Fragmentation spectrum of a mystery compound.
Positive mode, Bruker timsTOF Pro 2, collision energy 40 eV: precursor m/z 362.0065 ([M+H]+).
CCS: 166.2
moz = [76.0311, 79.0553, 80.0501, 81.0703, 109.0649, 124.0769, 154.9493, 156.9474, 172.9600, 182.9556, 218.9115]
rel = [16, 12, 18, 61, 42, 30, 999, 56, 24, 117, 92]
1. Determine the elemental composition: C13H16BrNO4S
2. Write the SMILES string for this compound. O=C(O)CCC1CCCN1S(=O)(=O)c1cccc(Br)c1
